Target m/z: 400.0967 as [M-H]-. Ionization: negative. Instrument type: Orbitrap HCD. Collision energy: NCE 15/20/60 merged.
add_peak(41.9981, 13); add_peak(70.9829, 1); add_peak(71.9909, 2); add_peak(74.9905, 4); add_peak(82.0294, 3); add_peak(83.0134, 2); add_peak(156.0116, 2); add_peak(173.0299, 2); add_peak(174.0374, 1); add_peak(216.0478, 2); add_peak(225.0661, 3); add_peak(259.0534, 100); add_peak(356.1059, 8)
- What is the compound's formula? C19H19N3O5S
- Peak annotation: 356.1059 C18H18N3O3S-, 259.0534 C13H11N2O2S-, 41.9981 CNO-
- Which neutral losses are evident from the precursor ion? CO2 (carbon dioxide) to 356.1059
- Please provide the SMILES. Cc1onc(-c2ccccc2)c1C(=O)NC1C(=O)N2C1SC(C)(C)C2C(=O)O
- Identified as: oxacillin
